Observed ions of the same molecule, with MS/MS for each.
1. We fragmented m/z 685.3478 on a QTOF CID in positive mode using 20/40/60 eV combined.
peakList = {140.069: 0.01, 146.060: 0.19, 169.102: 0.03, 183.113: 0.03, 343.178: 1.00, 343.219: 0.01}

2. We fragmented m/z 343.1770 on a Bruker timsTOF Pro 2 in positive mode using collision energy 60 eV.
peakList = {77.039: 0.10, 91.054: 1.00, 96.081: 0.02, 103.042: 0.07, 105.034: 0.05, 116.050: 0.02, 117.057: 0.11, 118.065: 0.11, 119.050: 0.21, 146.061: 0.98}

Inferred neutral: 342.1703 from 685.3478 as [2M+H]+; 342.1697 from 343.1770 as [M+H]+
Q: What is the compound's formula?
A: C18H22N4O3
Q: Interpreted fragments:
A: from the [M+H]+ precursor, 146.061 C9H8NO+, 119.050 C8H7O+, 118.065 C8H8N+, 117.057 C8H7N+, 91.054 C7H7+
Q: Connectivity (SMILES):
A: O=C(NC)C1CC(=O)N(C2CN(Cc3ccc(OC)c(C#N)c3)C2)C1
